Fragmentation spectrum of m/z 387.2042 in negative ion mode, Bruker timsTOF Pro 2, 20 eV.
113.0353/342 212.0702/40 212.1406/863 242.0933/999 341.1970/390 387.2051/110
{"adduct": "[M+HCOO]-", "formula": "C19H26N4O2", "smiles": "c1(C#N)cccc(CCNC(=O)NC(C)C(=O)N2CCCCC2C)c1"}
